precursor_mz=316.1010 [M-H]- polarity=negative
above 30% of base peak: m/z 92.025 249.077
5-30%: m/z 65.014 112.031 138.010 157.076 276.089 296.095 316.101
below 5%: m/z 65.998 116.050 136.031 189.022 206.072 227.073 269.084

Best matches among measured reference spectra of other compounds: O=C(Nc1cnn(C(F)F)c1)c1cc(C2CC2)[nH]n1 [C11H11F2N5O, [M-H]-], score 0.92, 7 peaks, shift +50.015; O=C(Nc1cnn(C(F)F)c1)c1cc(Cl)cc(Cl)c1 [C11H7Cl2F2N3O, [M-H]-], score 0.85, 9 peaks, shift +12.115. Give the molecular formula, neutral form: C15H13F2N5O. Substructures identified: amide, benzene ring, pyrazole. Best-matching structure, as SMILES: Cc1nn(-c2ccccc2)cc1C(=O)Nc1cnn(C(F)F)c1. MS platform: Orbitrap ID-X. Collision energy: NCE 30.
